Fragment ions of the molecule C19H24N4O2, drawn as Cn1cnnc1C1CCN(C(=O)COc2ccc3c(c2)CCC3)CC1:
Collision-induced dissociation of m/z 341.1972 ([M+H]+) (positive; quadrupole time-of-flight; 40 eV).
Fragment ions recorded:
82.065, 13 = C5H8N+; 84.056, 6 = C3H6N3+; 91.055, 5 = C7H7+; 96.082, 25 = C6H10N+; 110.072, 100 = C5H8N3+;
117.071, 10 = C9H9+; 119.086, 11 = C9H11+; 123.080, 5; 126.067, 4; 131.086, 3 = C10H11+;
147.081, 16 = C10H11O+; 150.104, 8 = C8H12N3+; 165.114, 8 = C8H13N4+; 167.130, 23 = C8H15N4+; 179.129, 3 = C9H15N4+;
207.125, 40 = C10H15N4O+; 238.124, 4 = C16H16NO+; 240.139, 5 = C16H18NO+; 323.187, 8 = C19H23N4O+; 341.198, 4 = C19H25N4O2+
Collision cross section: 178.6
